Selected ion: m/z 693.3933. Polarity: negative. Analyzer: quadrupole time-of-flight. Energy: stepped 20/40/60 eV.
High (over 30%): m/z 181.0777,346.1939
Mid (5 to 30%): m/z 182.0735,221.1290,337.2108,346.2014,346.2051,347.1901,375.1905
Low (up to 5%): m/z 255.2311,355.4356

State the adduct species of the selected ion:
[2M-H]-
Composition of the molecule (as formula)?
C19H26FN3O2
What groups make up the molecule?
amide; urea; benzene ring; aryl fluoride
Any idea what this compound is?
2-{[(1-{bicyclo[2.2.1]heptan-2-yl}ethyl)carbamoyl]amino}-N-(5-fluoro-2-methylphenyl)acetamide
Best-matching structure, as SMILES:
Cc1ccc(F)cc1NC(=O)CNC(=O)NC(C)C1CC2CCC1C2
